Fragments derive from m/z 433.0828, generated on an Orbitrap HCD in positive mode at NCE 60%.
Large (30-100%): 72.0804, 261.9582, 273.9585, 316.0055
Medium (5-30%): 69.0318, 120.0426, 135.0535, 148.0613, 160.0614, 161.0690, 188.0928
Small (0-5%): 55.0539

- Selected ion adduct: [M+H]+
- Top-ranked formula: C14H21IN6O2
- Number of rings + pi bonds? 7
- Proposed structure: n1c(I)c2c(N)ncnc2n1CCCCNC(=O)OC(C)(C)C
